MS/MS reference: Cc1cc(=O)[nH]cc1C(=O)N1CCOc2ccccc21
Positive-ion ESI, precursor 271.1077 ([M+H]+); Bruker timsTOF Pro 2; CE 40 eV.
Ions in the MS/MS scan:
```
[80.0496, 189] (C5H6N+)
[82.0656, 28] (C5H8N+)
[91.0416, 38] (C6H5N+)
[92.0492, 47] (C6H6N+)
[106.0653, 63] (C7H8N+)
[108.0447, 1000] (C6H6NO+)
[110.0596, 55] (C6H8NO+)
[118.0290, 28] (C7H4NO+)
[120.0449, 66] (C7H6NO+)
[134.0602, 67] (C8H8NO+)
[136.0398, 946] (C7H6NO2+)
[138.0541, 103] (C7H8NO2+)
[154.0653, 21]
[170.0601, 33]
[226.0865, 50] (C14H12NO2+)
[255.0766, 104] (C14H11N2O3+)
```
Collision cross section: 161.7
